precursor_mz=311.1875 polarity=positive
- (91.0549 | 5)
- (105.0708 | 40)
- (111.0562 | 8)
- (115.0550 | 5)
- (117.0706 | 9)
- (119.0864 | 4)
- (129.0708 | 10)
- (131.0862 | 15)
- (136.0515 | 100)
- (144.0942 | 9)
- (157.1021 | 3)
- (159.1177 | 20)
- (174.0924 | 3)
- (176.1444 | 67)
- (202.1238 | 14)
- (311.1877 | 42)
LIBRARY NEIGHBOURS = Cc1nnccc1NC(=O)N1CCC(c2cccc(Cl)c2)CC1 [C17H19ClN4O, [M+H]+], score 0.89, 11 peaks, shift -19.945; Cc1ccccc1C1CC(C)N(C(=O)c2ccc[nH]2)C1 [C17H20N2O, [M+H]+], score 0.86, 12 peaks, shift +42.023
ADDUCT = [M+H]+
CANDIDATE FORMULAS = C18H22N4O (+2.8 ppm), C13H28FN2O3P (-6.2 ppm), C14H28ClFN2O2 (-6.8 ppm); 23 CHNOPSFCl formulas within 10 ppm
FORMULA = C18H22N4O
PRECURSOR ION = C18H23N4O+
SMILES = Cc1ccccc1C1CCN(C(=O)Nc2ccnnc2C)CC1
INSTRUMENT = Bruker timsTOF Pro 2
COLLISION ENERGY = 20/40/60 eV combined
CCS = 185.4
